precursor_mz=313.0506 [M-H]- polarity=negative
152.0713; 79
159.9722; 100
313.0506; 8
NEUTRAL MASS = 314.0589
FORMULA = C14H16Cl2N2O2
FRAGMENTS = 159.9722 C6H4Cl2N-, 152.0713 C8H10NO2-
SMILES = NC(=O)C1CCCCC1C(=O)Nc1ccc(Cl)c(Cl)c1
NAME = Lu AF21934
INSTRUMENT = Orbitrap ID-X
COLLISION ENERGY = NCE 15
